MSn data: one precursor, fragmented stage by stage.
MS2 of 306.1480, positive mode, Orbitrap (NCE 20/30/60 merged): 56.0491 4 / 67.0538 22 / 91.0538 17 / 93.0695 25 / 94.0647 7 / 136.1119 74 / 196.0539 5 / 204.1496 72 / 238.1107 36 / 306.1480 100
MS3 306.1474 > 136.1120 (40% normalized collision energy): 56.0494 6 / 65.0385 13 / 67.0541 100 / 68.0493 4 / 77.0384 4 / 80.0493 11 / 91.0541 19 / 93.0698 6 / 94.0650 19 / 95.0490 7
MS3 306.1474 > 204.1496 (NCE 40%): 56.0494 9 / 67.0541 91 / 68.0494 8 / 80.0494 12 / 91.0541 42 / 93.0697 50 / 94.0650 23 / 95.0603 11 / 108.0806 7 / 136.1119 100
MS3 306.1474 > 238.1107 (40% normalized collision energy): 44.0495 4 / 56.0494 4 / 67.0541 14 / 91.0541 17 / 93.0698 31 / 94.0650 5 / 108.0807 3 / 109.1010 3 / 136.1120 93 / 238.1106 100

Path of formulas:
C15H21ClN5+ -(C6H7ClN4)-> C9H14N+
C15H21ClN5+ -(C3H3ClN2)-> C12H18N3+
C15H21ClN5+ -(C3H4N2)-> C12H17ClN3+
Q: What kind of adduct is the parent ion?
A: [M+H]+
Q: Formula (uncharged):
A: C15H20ClN5
Q: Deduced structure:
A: C1C2CCC(CC1n1cc(Cl)cn1)N2CCn1cccn1
